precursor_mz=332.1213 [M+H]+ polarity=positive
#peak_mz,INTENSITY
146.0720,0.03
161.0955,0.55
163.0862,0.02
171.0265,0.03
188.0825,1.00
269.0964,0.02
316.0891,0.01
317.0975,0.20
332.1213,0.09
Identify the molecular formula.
C17H15F2N3O2
What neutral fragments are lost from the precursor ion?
CH3 (a methyl radical) to 317.0975
Please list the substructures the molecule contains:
amide, methoxy, benzene ring, imidazole, aryl fluoride
Proposed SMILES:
COc1c(F)ccc(F)c1C(=O)Nc1ccc2c(c1)nc(C)n2C
Which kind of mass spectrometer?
Bruker timsTOF Pro 2
CE:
40 eV
Collision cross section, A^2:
180.3
